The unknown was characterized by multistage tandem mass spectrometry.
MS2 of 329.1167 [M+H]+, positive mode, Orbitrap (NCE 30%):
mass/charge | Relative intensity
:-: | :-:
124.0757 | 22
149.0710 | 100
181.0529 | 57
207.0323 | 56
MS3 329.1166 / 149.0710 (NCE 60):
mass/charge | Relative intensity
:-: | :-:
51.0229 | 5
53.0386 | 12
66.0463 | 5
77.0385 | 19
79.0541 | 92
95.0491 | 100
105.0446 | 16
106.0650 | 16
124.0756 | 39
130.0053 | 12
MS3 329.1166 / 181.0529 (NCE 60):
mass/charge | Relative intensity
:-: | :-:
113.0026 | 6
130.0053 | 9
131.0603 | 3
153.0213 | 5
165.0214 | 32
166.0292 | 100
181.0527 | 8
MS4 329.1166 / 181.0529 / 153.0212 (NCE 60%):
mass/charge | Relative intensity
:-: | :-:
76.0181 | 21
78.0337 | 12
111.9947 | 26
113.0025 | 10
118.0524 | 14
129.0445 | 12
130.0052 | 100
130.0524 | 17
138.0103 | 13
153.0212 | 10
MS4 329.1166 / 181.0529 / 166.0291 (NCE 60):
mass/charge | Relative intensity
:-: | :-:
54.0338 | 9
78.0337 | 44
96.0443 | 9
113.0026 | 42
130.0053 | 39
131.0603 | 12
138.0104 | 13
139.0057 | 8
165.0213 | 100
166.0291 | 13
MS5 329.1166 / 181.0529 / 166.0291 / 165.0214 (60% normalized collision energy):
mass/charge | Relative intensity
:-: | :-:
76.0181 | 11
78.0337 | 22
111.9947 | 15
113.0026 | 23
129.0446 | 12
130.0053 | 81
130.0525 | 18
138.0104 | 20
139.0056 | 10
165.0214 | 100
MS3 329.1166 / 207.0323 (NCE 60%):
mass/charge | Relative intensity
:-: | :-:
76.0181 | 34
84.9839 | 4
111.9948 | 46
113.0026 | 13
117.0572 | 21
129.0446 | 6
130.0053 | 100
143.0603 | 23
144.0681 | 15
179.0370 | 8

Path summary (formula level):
C17H18ClN4O+, minus C9H9ClN2 gives C8H9N2O+
C17H18ClN4O+, minus C8H8N2O gives C9H10ClN2+, minus C2H4 gives C7H6ClN2+
C17H18ClN4O+, minus C8H8N2O gives C9H10ClN2+, minus CH3 gives C8H7ClN2+, minus H gives C8H6ClN2+
C17H18ClN4O+, minus C7H10N2 gives C10H8ClN2O+
What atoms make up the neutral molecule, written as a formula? C17H17ClN4O
Structure, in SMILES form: CCc1nc2ccc(Cl)cn2c1C(=O)NCc1cc(C)ccn1
